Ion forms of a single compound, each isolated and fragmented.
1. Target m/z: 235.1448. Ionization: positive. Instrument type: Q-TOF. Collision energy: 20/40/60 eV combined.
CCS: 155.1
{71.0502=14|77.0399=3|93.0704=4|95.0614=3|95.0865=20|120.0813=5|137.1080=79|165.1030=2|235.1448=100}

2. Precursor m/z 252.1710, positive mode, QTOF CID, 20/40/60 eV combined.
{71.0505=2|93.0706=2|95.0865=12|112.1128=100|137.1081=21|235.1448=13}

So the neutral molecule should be 251.1641 from 235.1448 as [M+H-NH3]+, 251.1637 from 252.1710 as [M+H]+.
1. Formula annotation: C13H21N3O2
2. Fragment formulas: from the [M+H]+ precursor, 235.1448 C13H19N2O2+; 137.1081 C8H13N2+; 112.1128 C7H14N+; 95.0865 C7H11+
3. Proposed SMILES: NC1(c2noc(C3CCCO3)n2)CCCCCC1
